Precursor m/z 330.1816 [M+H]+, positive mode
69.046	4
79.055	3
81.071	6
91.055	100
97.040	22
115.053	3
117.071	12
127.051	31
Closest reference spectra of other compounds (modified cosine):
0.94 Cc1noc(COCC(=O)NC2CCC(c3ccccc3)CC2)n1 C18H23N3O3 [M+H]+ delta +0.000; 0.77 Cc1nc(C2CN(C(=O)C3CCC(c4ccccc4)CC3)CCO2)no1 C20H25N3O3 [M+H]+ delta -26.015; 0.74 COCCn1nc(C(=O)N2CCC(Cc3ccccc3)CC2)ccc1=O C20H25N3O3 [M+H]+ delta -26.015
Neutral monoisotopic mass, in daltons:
329.1739
Which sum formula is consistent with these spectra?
C18H23N3O3
Fragment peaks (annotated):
127.051 C5H7N2O2+; 117.071 C9H9+; 97.040 C4H5N2O+; 91.055 C7H7+; 81.071 C6H9+
Groups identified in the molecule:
amide, benzene ring
Compound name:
N-[(1-benzylcyclobutyl)methyl]-2-[(3-methyl-1,2,4-oxadiazol-5-yl)methoxy]acetamide
Compound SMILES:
Cc1noc(COCC(=O)NCC2(Cc3ccccc3)CCC2)n1
Which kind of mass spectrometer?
Bruker timsTOF Pro 2
CE:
40 eV
CCS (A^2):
179.1
